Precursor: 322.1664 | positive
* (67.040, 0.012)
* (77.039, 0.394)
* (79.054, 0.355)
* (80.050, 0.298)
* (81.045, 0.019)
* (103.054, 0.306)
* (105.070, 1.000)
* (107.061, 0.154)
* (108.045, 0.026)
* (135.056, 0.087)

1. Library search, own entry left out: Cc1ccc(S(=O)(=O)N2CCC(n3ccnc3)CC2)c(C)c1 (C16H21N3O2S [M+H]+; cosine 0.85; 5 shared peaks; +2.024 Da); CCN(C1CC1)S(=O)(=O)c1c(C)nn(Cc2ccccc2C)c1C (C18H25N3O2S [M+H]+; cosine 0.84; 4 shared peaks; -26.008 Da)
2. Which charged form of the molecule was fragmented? [M+H]+
3. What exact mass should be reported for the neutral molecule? 321.1590
4. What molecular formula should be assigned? C18H19N5O
5. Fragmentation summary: 105.070 C8H9+, 79.054 C6H7+, 77.039 C6H5+
6. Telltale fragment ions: 77.039 = phenyl
7. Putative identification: 3-cyclopropyl-N-[1-(1-phenylethyl)-1H-pyrazol-4-yl]-1H-pyrazole-4-carboxamide
8. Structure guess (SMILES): CC(c1ccccc1)n1cc(NC(=O)c2c[nH]nc2C2CC2)cn1
9. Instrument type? Bruker timsTOF Pro 2
10. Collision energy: 60 eV
11. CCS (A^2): 184.7
